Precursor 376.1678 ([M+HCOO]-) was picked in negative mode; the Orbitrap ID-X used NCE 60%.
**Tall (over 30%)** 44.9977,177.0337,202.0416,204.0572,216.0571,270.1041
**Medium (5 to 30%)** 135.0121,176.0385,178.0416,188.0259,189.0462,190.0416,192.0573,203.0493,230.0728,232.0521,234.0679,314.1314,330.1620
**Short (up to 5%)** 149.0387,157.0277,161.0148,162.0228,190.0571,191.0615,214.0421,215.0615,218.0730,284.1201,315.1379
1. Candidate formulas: C18H22FN3O2 (0.0 ppm), C19H26NO2P (-1.6 ppm), C13H23ClFN7 (+2.6 ppm), C12H28Cl2FN5 (-3.0 ppm); 16 CHNOPSFCl formulas within 5 ppm
2. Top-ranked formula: C18H22FN3O2
3. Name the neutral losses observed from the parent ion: CH2O2 (formic acid from the adduct) to 330.1620
4. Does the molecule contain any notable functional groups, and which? methoxy; benzene ring; pyrimidine; aryl fluoride
5. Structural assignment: COc1ccc2c(NC3CCOC4(CCCC4)C3)ncnc2c1F
